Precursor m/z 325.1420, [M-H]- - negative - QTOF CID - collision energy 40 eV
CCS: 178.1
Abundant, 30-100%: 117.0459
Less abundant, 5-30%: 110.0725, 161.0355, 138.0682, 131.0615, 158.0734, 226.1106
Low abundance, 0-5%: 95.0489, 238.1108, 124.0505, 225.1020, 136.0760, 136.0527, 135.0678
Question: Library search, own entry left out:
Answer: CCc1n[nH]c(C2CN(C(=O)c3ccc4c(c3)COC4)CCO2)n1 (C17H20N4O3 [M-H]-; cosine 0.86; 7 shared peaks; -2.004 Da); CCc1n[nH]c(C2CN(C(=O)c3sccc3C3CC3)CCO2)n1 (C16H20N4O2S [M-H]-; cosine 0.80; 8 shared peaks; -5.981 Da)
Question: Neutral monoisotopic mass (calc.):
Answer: 326.1491
Question: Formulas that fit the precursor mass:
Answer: C16H18N6O2 (+0.5 ppm), C13H22ClF3N4 (+2.4 ppm), C15H23ClN4O2 (-5.1 ppm), C9H23FN8S2 (+6.6 ppm), C14H17F3N6 (+8.0 ppm); 44 CHNOPSFCl formulas within 10 ppm
Question: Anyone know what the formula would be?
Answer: C16H18N6O2
Question: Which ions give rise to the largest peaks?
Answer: 238.1108 C13H12N5-, 226.1106 C12H12N5-, 158.0734 C9H8N3-, 138.0682 C6H8N3O-, 131.0615 C8H7N2-, 124.0505 C5H6N3O-, 117.0459 C7H5N2-, 110.0725 C5H8N3-
Question: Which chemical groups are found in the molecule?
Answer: amide; nitrile; pyridine; morpholine
Question: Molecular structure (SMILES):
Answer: N#Cc1ccc(C(=O)N2CCOC(c3nc(CC)n[nH]3)C2)nc1C
